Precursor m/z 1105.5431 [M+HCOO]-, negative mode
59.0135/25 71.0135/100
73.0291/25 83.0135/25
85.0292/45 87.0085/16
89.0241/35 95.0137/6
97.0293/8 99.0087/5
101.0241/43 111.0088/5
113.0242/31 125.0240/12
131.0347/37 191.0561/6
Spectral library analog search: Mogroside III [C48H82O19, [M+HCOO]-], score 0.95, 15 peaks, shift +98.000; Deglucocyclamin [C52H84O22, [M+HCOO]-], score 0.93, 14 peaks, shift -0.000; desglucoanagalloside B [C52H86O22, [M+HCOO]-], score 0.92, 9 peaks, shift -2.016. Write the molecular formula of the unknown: C52H84O22. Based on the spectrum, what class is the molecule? Prenol lipids / Terpene glycosides. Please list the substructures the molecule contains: carboxylic acid, alcohol, glycoside. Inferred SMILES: CC1(C)CCC2(C(=O)O)C(O)CC3(C)C(=CCC4C5(C)CCC(OC6OC(COC7OCC(O)C(O)C7OC7OCC(O)C(O)C7O)C(O)C(O)C6OC6OC(CO)C(O)C(O)C6O)C(C)(C)C5CCC43C)C2C1. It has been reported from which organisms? Pithecellobium dulce, Albizia inundata. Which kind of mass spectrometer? Orbitrap ID-X. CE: stepped or merged NCE 15/20/60.
